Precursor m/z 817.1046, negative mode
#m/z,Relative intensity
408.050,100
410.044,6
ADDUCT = [2M-H]-
FORMULA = C20H15N3O3S2
INSTRUMENT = Bruker timsTOF Pro 2
COLLISION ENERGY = 20 eV
CCS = 266.4
